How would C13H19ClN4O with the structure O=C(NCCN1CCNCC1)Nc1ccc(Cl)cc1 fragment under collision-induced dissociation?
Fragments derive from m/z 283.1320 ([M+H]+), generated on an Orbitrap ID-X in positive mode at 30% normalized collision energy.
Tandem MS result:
44.049  2 C2H6N+ / 113.107  26 C6H13N2+ / 130.134  37 C6H16N3+ / 156.113  13 C7H14N3O+ / 197.048  100 C9H10ClN2O+ / 283.132  5 C13H20ClN4O+
